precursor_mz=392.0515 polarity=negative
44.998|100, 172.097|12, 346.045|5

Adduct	[M+HCOO]-
Formula	C14H19BrFNO3
Rdbe	5
Smiles	CC(O)(CN1CC(O)CC1CO)c1ccc(Br)cc1F
Instrument	Orbitrap ID-X
Collision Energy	NCE 15%
